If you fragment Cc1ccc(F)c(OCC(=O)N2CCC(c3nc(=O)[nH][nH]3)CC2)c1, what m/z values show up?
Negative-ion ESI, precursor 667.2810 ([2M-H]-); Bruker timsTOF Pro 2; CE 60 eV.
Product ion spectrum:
167.094 999 [C7H11N4O-]
125.041 736 [C7H6FO-]
333.136 646 [C16H18FN4O3-]
207.089 216 [C9H11N4O2-]
165.078 108 [C7H9N4O-]
162.056 56 [C9H8NO2-]
151.087 42
